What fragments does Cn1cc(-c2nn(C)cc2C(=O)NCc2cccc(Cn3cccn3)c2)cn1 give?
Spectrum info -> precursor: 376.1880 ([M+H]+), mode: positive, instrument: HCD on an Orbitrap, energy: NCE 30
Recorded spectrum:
105.070 3 C8H9+
163.098 2 C8H11N4+
187.061 3 C9H7N4O+
189.077 100 C9H9N4O+
263.129 11
265.145 5
279.124 3 C16H15N4O+
280.156 4 C16H18N5+
290.140 2 C17H16N5+
291.124 9 C17H15N4O+
308.151 15 C17H18N5O+
